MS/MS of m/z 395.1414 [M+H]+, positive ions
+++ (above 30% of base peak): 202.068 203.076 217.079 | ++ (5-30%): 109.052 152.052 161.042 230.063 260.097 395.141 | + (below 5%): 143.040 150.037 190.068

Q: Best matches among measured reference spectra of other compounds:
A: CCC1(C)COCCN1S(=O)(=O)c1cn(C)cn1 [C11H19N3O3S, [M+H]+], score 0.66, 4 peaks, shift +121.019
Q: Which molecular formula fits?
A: C22H22N2O3S
Q: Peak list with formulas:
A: 260.097 C14H16N2OS+, 230.063 C13H12NOS+, 217.079 C12H13N2S+, 203.076 C12H13NS+, 202.068 C12H12NS+, 190.068 C11H12NS+
Q: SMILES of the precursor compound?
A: CC(=O)c1ccc(OCC(=O)NCc2sc(-c3ccccc3C)nc2C)cc1
Q: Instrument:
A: Orbitrap ID-X
Q: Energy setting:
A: NCE 45%
